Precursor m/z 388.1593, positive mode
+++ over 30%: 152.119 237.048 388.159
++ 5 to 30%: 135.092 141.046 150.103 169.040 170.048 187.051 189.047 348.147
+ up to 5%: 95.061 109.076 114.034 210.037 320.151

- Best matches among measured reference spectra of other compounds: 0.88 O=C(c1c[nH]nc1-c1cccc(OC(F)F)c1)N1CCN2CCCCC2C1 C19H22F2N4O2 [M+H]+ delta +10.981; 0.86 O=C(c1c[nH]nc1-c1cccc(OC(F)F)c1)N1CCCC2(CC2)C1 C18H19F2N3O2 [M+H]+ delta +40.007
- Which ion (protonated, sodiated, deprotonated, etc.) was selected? [M+H]+
- Molecular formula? C19H19F2N5O2
- Candidate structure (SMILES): O=C(c1c[nH]nc1-c1cccc(OC(F)F)c1)N1CCC(c2ccn[nH]2)CC1
- Which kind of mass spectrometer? Bruker timsTOF Pro 2
- Collision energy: stepped 20/40/60 eV
- Collision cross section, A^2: 182.6
